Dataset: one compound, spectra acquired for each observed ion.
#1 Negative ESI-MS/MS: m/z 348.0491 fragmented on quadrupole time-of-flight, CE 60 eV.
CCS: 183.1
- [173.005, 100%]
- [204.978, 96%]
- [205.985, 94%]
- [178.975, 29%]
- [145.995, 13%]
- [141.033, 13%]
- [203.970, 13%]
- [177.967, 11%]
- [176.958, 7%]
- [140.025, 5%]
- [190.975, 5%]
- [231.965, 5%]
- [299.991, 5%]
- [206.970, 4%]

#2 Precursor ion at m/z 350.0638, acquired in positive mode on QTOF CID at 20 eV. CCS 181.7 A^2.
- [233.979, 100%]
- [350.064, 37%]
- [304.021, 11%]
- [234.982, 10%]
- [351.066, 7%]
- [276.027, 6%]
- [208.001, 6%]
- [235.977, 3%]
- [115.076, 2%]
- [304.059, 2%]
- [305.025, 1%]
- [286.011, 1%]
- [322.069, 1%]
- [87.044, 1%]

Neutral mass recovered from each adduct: 349.0564 from 348.0491 as [M-H]-, 349.0565 from 350.0638 as [M+H]+.
Assigned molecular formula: C15H15N3O3S2
Major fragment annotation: from the [M+H]+ precursor, 304.021 C13H10N3O2S2+, 276.027 C12H10N3OS2+, 233.979 C9H4N3OS2+, 208.001 C8H6N3S2+
Elucidated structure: CCOC1(C(=O)Nc2nc3ccc4scnc4c3s2)CCOC1
